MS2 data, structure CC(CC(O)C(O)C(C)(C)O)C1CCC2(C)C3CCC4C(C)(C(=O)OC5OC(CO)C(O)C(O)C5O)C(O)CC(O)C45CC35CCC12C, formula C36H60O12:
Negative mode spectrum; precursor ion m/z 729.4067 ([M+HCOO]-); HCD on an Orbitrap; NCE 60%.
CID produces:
Peak m/z|relative abundance [%]
73.029|100
59.013|22
327.231|15
71.013|9
271.205|8
313.216|8
521.348|4
87.045|3
89.024|3
101.024|3
343.226|3
383.294|3
113.024|2
85.029|2
353.247|2
71.050|2
403.283|2
